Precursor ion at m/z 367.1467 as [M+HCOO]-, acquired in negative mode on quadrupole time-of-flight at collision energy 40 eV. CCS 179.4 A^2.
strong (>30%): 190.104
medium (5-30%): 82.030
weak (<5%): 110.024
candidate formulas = C7H18F4N8O2 (-1.2 ppm), C12H20F6N2O (+1.6 ppm), C17H20F2N2O2 (-2.4 ppm), C13H24FN2O4P (+8.5 ppm); 38 CHNOPSFCl formulas within 10 ppm
formula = C17H20F2N2O2
smiles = O=C1CCC(C(=O)NCC2(c3c(F)cccc3F)CCCC2)N1
